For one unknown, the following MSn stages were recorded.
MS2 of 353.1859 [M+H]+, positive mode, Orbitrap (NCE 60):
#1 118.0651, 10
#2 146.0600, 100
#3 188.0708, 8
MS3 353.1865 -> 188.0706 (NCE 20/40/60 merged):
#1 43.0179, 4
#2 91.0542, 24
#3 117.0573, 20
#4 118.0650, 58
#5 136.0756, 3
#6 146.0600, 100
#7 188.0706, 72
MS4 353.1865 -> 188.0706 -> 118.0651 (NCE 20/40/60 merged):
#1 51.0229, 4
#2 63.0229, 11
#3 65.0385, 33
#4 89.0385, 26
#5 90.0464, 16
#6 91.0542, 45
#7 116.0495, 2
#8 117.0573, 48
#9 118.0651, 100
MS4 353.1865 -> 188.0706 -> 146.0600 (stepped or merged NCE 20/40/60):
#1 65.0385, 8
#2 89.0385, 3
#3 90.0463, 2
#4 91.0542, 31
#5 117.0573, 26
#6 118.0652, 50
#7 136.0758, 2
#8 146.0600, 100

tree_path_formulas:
C21H25N2O3+ -(C10H15NO)-> C11H10NO2+ -(C3H2O2)-> C8H8N+
C21H25N2O3+ -(C10H15NO)-> C11H10NO2+ -(C2H2O)-> C9H8NO+
FORMULA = C21H24N2O3
SMILES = CC(=O)N1CCc2cc(C(=O)NCC(O)c3cc(C)cc(C)c3)ccc21
